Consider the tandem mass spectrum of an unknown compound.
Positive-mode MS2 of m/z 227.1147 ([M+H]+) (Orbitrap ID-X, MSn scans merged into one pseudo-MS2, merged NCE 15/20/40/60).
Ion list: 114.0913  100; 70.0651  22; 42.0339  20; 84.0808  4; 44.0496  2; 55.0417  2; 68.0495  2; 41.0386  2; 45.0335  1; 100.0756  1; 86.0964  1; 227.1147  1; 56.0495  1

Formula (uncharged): C9H14N4O3. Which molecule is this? Nimorazole. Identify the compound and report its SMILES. C1CN(CCn2cncc2[N+](=O)[O-])CCO1.
